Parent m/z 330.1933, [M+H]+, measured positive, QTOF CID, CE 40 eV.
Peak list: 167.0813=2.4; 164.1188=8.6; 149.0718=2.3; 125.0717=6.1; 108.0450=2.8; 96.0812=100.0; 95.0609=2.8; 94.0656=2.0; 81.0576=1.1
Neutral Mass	329.1852
Precursor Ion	C17H24N5O2+
Fragments	164.1188 C9H14N3+, 125.0717 C6H9N2O+, 96.0812 C6H10N+
Formula	C17H23N5O2
Smiles	CC(=O)NCc1cc(OC2CCN(CCn3cccn3)C2)ccn1
